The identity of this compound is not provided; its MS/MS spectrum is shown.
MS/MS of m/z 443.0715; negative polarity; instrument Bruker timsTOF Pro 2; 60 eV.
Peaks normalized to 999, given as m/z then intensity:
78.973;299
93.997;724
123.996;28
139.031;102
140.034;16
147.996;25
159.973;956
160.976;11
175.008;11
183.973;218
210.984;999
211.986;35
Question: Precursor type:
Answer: [M-H]-
Question: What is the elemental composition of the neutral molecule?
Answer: C18H22Cl2N4O3S
Question: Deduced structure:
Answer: CS(=O)(=O)NC1(CNC(=O)c2ccn(-c3ccc(Cl)c(Cl)c3)n2)CCCCC1
